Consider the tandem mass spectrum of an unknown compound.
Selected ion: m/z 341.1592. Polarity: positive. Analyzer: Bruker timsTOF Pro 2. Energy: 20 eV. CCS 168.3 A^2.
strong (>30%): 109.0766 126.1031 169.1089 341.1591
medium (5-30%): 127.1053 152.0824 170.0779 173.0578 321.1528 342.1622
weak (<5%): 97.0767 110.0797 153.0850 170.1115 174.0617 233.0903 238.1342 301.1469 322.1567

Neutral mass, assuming [M+H]+: 341.1592 - 1.0073 = 340.1519 Da.
Of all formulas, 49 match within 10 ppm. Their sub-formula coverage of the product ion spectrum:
C11H17FN10O2 -0.2 ppm, 89%
C13H20F4N4O2 -0.9 ppm, 89%
C14H24F3N2O2P -2.4 ppm, 90%
C16H19F3N4O +2.4 ppm, 90%
C12H26FN4O2PS +6.2 ppm, 90%
Result: C16H19F3N4O (+2.4 ppm, RDBE 8). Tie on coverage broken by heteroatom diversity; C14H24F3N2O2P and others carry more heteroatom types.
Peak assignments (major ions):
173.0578 C9H8F3+, loss of C7H12N4O
169.1089 C7H13N4O+, loss of C9H7F3
152.0824 C7H10N3O+, loss of C9H10F3N
126.1031 C6H12N3+, loss of C10H8F3NO
109.0766 C6H9N2+, loss of C10H11F3N2O
Verdict: CC(NC(=O)NCCc1ccnn1C)c1ccc(C(F)(F)F)cc1 (formula C16H19F3N4O).
